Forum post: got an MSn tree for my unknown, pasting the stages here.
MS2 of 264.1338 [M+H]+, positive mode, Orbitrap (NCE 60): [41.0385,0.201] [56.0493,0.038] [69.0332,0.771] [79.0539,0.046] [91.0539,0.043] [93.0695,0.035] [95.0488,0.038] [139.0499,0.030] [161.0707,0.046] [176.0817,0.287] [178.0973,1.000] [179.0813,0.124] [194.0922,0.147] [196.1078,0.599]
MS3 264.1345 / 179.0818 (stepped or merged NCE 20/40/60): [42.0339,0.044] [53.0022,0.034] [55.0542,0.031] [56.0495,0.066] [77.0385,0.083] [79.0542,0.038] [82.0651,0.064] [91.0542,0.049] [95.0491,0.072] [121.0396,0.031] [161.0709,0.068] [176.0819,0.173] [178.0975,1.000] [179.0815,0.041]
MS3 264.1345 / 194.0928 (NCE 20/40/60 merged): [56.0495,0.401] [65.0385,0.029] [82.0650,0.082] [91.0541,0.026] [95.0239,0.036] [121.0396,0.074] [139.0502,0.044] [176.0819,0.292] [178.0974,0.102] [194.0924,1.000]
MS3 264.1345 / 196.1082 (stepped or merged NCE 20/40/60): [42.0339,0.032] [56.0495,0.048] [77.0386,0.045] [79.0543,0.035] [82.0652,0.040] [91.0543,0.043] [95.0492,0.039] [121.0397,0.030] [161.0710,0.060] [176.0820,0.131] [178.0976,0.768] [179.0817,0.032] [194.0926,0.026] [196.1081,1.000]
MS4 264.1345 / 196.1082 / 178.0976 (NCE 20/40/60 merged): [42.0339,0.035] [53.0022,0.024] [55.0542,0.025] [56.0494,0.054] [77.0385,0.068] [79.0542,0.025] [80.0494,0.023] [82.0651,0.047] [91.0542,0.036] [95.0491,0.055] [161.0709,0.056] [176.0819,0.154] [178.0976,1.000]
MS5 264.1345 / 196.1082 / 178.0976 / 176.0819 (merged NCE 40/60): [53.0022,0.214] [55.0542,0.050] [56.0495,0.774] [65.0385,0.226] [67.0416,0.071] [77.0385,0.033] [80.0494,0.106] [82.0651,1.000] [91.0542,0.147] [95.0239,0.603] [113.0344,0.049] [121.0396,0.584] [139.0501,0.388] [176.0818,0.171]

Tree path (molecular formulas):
C13H18N3O3+, minus C4H7NO gives C9H11N2O2+
C13H18N3O3+, minus C4H6O gives C9H12N3O2+
C13H18N3O3+, minus C4H4O gives C9H14N3O2+, minus H2O gives C9H12N3O+, minus H2 gives C9H10N3O+
Formula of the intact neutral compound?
C13H17N3O3
Deduced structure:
O=C(O)c1cc(C2CCN(C(=O)C3CC3)CC2)[nH]n1
